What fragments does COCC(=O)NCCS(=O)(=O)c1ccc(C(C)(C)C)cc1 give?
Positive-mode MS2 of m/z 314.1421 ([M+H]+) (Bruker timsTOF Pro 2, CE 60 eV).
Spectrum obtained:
- Big peaks, > 30 %: 105.070,91.055,117.070 [C9H9+],133.101 [C10H13+]
- Mid-size peaks, 5–30 %: 118.077 [C9H10+],79.054 [C6H7+],77.039 [C6H5+],116.067,132.094 [C10H12+],131.086 [C10H11+],115.055 [C9H7+],166.045 [C9H10OS+]
Collision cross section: 178.5
